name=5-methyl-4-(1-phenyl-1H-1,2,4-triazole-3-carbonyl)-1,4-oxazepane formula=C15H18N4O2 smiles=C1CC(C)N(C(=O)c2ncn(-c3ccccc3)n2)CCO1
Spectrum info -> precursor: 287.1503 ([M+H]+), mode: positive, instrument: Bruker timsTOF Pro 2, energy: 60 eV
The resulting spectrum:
172.0525 100 C9H6N3O+
171.0677 72 C9H7N4+
117.0458 63
77.0392 44 C6H5+
89.0392 17
92.0501 15 C6H6N+
90.0355 13
144.0570 11 C8H6N3+
116.0503 5
190.0623 4 C9H8N3O2+
145.0405 4
104.0504 4
Ion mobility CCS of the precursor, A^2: 165.7
